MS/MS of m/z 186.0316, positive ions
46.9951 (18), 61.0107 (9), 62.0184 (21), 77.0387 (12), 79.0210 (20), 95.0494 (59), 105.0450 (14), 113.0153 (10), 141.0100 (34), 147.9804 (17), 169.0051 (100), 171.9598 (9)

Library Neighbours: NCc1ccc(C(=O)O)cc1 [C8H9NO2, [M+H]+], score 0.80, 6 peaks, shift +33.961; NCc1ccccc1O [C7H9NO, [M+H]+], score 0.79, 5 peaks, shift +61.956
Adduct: [M+H]+
Neutral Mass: 185.0244
Formula: C8H8ClNO2
Diagnostic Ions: 77.0387 = phenyl
Smiles: NC(C(=O)O)c1ccc(Cl)cc1
Instrument: Orbitrap ID-X
Collision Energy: NCE 15/20/60 merged
